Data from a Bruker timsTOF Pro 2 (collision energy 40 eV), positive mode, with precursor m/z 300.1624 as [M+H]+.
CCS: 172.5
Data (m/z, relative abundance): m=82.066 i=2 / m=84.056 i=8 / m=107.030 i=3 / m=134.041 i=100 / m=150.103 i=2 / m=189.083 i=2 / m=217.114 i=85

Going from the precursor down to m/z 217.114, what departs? C3H5N3. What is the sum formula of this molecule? C16H18FN5. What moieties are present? tertiary amine, nitrile, benzene ring, piperidine, aryl fluoride. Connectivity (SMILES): c1cc(CN2CCCCC2c2n[nH]c(C)n2)c(F)cc1C#N. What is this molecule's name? 3-fluoro-4-{[2-(5-methyl-1H-1,2,4-triazol-3-yl)piperidin-1-yl]methyl}benzonitrile.
